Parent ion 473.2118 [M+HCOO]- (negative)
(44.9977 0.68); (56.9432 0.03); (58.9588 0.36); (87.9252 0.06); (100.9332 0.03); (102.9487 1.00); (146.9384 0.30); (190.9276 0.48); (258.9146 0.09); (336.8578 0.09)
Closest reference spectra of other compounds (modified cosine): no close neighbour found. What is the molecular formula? C22H26F2N6O. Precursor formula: C23H27F2N6O3-. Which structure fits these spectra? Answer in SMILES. c1cccc2nc(N3CC4CN(C(=O)c5cn(C)nc5C(F)F)CC4C3)n(C(C)C)c12. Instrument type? Orbitrap ID-X, MSn scans merged into one pseudo-MS2. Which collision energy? stepped or merged NCE 15/20/40/60.
